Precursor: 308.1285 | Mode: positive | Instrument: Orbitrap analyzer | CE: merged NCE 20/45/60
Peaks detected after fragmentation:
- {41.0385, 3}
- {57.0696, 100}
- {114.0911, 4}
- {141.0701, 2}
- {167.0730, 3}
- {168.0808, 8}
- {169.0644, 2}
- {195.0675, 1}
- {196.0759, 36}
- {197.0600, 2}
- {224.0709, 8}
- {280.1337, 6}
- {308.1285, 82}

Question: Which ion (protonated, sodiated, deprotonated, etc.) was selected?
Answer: [M+H]+
Question: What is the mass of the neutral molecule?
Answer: 307.1208
Question: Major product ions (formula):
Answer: 280.1337 C18H18NO2+; 224.0709 C14H10NO2+; 196.0759 C13H10NO+; 168.0808 C12H10N+; 57.0696 C4H9+
Question: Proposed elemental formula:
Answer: C19H17NO3
Question: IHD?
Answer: 12
Question: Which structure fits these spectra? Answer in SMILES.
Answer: CC(C)(C)C(=O)Nc1ccc2c(c1)C(=O)C(=O)c1ccccc1-2
